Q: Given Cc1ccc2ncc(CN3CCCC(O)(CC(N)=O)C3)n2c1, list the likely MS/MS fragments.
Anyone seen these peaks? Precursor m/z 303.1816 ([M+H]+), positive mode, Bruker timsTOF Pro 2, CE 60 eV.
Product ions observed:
1) 79.055 | 2
2) 80.050 | 2
3) 81.070 | 2
4) 82.066 | 3
5) 91.055 | 3
6) 92.050 | 28
7) 96.081 | 9
8) 108.082 | 4
9) 110.097 | 2
10) 112.076 | 13
11) 119.061 | 2
12) 124.076 | 5
13) 133.077 | 51
14) 136.077 | 6
15) 144.069 | 2
16) 145.077 | 100
Collision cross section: 167.0
